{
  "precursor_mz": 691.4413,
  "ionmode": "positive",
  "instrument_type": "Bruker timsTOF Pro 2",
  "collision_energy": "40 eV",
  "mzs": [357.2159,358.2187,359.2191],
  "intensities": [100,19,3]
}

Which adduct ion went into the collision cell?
[2M+Na]+
Formula:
C19H30N2O3
